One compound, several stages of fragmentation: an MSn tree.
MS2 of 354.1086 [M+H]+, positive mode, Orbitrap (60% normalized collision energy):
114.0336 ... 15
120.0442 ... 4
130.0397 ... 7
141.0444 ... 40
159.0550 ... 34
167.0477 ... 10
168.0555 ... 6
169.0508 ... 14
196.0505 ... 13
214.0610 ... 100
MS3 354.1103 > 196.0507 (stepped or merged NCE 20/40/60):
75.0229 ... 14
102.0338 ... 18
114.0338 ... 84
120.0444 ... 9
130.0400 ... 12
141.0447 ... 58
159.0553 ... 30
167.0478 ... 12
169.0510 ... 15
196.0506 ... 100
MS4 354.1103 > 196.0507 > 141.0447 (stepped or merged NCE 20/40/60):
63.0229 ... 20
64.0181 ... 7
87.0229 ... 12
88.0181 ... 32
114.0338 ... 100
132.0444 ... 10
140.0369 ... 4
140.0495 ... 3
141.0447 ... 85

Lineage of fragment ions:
C19H12N7O+ -(C8H6N4)-> C11H6N3O+ -(C2HNO)-> C9H5N2+
FORMULA: C19H11N7O
SMILES: N#Cc1cccc(-n2ccc(-c3nc(-c4n[nH]c5ccccc45)no3)n2)c1
